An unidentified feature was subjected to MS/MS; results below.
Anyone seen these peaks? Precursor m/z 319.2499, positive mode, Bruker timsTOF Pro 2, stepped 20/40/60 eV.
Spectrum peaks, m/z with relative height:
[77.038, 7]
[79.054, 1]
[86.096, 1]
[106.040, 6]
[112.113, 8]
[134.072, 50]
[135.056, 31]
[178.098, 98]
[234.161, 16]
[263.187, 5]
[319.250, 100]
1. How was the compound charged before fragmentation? [M+H]+
2. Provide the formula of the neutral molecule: C18H30N4O
3. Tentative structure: CC(C)(C)n1nc(C2CC2)cc1C(=O)NCCN1CCCCC1
